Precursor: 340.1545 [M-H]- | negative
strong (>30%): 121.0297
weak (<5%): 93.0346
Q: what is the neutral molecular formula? C20H23NO4. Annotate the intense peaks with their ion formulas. 121.0297 C7H5O2-, 93.0346 C6H5O-. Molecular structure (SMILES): O=C(COc1c(C)cc(C)cc1C)N1CCOc2cc(O)ccc2C1. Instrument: Bruker timsTOF Pro 2. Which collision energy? 40 eV. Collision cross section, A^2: 186.0.
